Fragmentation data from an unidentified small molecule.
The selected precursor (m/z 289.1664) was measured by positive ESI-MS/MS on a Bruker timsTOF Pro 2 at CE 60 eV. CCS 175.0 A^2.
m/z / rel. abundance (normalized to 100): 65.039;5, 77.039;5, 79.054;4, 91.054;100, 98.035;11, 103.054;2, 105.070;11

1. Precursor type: [M+H]+
2. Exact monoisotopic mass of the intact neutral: 288.1586
3. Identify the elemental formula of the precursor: C15H21N4O2+
4. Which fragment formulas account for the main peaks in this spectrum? 105.070 C8H9+, 98.035 C3H4N3O+, 91.054 C7H7+, 79.054 C6H7+, 77.039 C6H5+
5. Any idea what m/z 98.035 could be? C3H4N3O+
6. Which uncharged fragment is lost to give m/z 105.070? C7H12N4O2
7. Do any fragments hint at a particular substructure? 91.054 = benzyl/tropylium; 77.039 = phenyl
8. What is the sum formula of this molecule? C15H20N4O2
9. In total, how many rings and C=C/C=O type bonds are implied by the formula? 8
10. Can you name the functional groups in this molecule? amide, benzene ring
11. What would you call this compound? 4-methyl-N-[(5-oxo-4,5-dihydro-1H-1,2,4-triazol-3-yl)methyl]-2-phenylpentanamide
12. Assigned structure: C(=O)(NCc1n[nH]c(=O)[nH]1)C(CC(C)C)c1ccccc1
